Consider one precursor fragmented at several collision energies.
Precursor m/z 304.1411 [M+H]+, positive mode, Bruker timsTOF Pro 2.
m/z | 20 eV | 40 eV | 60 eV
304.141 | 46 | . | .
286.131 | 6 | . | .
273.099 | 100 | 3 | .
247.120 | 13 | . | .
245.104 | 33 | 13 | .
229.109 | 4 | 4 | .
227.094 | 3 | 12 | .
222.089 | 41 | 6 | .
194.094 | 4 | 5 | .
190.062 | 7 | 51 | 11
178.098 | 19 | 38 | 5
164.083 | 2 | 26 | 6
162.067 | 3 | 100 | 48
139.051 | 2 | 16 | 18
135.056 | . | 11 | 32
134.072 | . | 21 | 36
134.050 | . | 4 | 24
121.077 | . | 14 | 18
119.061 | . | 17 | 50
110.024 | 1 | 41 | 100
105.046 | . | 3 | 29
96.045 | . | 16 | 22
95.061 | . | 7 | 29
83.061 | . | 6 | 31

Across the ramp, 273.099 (C13H13N4O3+) is the base peak at the low end and 110.024 (C5H4NO2+) at the high end.
{"fragments": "273.099 C13H13N4O3+; 247.120 C12H15N4O2+; 245.104 C12H13N4O2+; 227.094 C12H11N4O+; 222.089 C10H12N3O3+; 190.062 C9H8N3O2+; 178.098 C9H12N3O+; 164.083 C8H10N3O+", "formula": "C14H17N5O3", "smiles": "n1oc(C)cc1C(=O)NC1CC(=O)N(C)C1c1ccnn1C"}
